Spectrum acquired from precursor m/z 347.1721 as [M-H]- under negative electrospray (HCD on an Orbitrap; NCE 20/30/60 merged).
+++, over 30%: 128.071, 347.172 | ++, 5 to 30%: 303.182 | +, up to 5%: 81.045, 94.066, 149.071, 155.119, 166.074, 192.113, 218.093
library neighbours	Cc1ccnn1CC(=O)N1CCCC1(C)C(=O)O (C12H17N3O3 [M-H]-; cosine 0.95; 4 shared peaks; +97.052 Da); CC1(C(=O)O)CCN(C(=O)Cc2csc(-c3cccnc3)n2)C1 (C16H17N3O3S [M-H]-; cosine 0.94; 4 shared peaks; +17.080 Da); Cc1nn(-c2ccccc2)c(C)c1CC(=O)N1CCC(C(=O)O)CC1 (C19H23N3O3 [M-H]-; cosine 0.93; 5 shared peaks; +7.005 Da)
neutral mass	348.1798
candidate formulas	C17H24N4O4 (-1.1 ppm), C12H27F3N4O2S (-3.7 ppm), C14H25FN4O5 (-4.4 ppm); 22 CHNOPSFCl formulas within 5 ppm
formula	C17H24N4O4
fragments	303.182 C16H23N4O2-; 128.071 C6H10NO2-
groups	carboxylic acid, amide, piperidine, pyrazole
smiles	CN(CC(=O)N1CCCC(C(=O)O)C1)C(=O)C1CC1c1cnn(C)c1
